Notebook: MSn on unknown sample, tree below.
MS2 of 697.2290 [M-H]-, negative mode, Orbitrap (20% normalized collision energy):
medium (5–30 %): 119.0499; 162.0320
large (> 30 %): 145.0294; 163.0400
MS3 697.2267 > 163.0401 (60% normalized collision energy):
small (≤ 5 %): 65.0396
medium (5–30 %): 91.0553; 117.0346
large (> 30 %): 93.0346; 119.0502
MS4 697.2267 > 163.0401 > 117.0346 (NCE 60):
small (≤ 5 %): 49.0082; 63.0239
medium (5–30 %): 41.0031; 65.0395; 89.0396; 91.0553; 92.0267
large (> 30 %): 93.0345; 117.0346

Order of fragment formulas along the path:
C39H37O12- -(C30H30O9)-> C9H7O3- -(CH2O2)-> C8H5O-
Formula	C39H38O12
Class	Lignans, neolignans and related compounds
Smiles	O(CC(Oc1c(OC)cc(C=CCOC(=O)C=Cc2ccc(O)cc2)cc1OC)C(O)c1ccc(O)c(OC)c1)C(=O)C=Cc1ccc(O)cc1
Name	Dadahol A
Reported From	Artocarpus lacucha, Artocarpus dadah
